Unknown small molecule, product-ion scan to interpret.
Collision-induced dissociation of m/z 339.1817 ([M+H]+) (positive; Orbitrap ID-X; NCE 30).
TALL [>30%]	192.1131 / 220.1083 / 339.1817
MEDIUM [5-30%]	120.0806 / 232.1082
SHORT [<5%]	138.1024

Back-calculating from [M+H]+, 339.1817 - 1.0073 yields a neutral mass of 338.1744 Da.
Entry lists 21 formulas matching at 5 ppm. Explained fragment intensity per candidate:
C19H22N4O2 +0.4 ppm, 100%
C9H20F2N10O2 +1.6 ppm, 100%
C16H23FN4O3 -2.9 ppm, 100%
C9H23FN10OS -5.0 ppm, 100%
Coverage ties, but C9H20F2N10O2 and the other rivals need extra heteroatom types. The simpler C19H22N4O2 is right (+0.4 ppm; RDBE 11).
Fragment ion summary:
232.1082 C12H14N3O2+, loss of C7H9N
220.1083 C11H14N3O2+, loss of C8H9N
192.1131 C10H14N3O+, loss of C9H9NO
138.1024 C7H12N3+, loss of C12H11NO2
120.0806 C8H10N+, loss of C11H13N3O2
Rough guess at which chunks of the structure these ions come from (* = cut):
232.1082 *CC(CC(*)=O)C(=O)Nc1c2c(nn1C)CCC2
220.1083 *C(=O)CC(*)C(=O)Nc1c2c(nn1C)CCC2
138.1024 *Nc1c2c(nn1C)CCC2
120.0806 *CN(*)c1ccc(C)cc1
All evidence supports C19H22N4O2 with the connectivity Cc1ccc(N2CC(C(=O)Nc3c4c(nn3C)CCC4)CC2=O)cc1.
